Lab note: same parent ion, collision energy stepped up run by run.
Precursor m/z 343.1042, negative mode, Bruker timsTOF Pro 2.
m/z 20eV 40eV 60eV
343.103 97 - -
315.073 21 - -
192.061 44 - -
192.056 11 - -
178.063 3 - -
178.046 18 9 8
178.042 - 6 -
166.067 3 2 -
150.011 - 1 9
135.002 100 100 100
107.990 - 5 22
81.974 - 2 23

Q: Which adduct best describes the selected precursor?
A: [M-H]-
Q: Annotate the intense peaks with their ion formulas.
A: 315.073 C15H12FN4OS-, 192.061 C9H10N3S-, 135.002 C6H3N2S-
Q: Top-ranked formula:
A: C17H17FN4OS
Q: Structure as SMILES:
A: CCN(CC(=O)NCc1ccc(F)cc1)c1ncnc2ccsc12
